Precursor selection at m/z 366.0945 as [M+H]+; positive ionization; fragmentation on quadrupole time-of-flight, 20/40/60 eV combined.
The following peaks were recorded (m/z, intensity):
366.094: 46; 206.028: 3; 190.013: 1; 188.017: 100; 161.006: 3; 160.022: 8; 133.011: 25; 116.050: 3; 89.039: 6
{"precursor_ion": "C16H20N3O3S2+", "fragments": "188.017 C10H6NOS+, 160.022 C9H6NS+", "formula": "C16H19N3O3S2", "rdbe": "9", "smiles": "CC1CN(C(=O)c2ncsc2-c2ccccc2)CCN1S(C)(=O)=O", "name": "(2S)-1-methanesulfonyl-2-methyl-4-(5-phenyl-1,3-thiazole-4-carbonyl)piperazine"}
